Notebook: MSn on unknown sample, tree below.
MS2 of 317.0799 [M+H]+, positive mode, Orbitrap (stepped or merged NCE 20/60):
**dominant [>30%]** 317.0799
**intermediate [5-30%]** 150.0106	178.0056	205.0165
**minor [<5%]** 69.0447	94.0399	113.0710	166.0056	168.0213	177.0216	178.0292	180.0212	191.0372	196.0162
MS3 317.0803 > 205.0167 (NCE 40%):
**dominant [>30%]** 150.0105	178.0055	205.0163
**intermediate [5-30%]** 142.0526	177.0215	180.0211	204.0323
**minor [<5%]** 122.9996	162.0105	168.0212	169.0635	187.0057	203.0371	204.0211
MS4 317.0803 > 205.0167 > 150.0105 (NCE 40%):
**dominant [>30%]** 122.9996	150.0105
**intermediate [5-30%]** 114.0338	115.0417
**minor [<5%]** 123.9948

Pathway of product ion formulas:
C15H14ClN4O2+ -(C5H8N2O)-> C10H6ClN2O+ -(C2HNO)-> C8H5ClN+
{"formula": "C15H13ClN4O2", "smiles": "Clc1ccc2c(c1)C=Nc1c(ncnc1N1CCOCC1)O2"}
